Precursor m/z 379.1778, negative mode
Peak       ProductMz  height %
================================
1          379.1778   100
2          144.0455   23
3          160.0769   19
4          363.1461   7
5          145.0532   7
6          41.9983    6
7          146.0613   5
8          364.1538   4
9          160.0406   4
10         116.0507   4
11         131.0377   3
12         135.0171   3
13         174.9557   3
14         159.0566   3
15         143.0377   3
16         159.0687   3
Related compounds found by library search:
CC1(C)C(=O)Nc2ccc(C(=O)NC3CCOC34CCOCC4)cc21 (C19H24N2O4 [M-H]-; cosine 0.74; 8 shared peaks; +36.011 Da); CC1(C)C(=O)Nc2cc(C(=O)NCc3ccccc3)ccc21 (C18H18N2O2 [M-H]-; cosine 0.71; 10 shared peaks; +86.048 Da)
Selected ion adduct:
[M-H]-
MolecularFormula:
C21H24N4O3
Identify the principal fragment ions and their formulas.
363.1461 C20H19N4O3-; 160.0769 C10H10NO-; 145.0532 C9H7NO-; 144.0455 C9H6NO-; 41.9983 CNO-
Diagnostic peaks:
41.9983 = cyanate
Proposed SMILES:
CC1(C)C(=O)Nc2cc(C(=O)NCc3cccc(N4CCOCC4)n3)ccc21
Compound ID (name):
3,3-dimethyl-N-{[6-(morpholin-4-yl)pyridin-2-yl]methyl}-2-oxo-2,3-dihydro-1H-indole-6-carboxamide
Instrument:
Orbitrap ID-X, MSn scans merged into one pseudo-MS2
Which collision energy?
stepped or merged NCE 20/40/60
